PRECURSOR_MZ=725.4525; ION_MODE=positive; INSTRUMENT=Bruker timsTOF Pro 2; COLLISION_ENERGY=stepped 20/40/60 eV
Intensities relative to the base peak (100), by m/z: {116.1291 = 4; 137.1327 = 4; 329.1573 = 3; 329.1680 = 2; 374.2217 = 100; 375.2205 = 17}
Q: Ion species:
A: [2M+Na]+
Q: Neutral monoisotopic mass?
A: 351.2322
Q: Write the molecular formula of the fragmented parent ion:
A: C38H60F2N6NaO4+
Q: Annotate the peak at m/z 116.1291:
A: C6H16N2+
Q: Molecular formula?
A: C19H30FN3O2
Q: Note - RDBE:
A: 6
Q: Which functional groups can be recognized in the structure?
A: amide, alcohol, tertiary amine, benzene ring, piperidine, aryl fluoride
Q: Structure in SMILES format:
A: C(c1cccc(F)c1)N1CCCC(C(=O)NCC(C)(O)CN(C)C)C1
Q: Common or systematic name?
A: N-[3-(dimethylamino)-2-hydroxy-2-methylpropyl]-1-[(3-fluorophenyl)methyl]piperidine-3-carboxamide
